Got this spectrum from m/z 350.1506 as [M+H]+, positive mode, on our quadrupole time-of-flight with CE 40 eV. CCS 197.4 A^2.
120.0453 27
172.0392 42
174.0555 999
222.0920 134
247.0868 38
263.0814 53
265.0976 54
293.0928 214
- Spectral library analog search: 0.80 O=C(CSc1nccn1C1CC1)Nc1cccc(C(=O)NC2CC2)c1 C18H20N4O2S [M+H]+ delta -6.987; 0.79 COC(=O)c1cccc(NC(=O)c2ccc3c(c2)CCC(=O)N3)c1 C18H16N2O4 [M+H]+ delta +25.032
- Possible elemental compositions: C13H25ClN5O2P (-0.3 ppm), C20H19N3O3 (+2.0 ppm), C10H20FN9O2S (-3.3 ppm), C13H24FN5OS2 (+7.7 ppm), C12H26ClF2N3O2S (+8.9 ppm); 64 CHNOPSFCl formulas within 10 ppm
- Which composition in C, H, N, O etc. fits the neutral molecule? C20H19N3O3
- Precursor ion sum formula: C20H20N3O3+
- Which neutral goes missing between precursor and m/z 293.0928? C3H7N
- Putative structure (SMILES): O=C1CCc2cc(C(=O)Nc3cccc(C(=O)NC4CC4)c3)ccc2N1
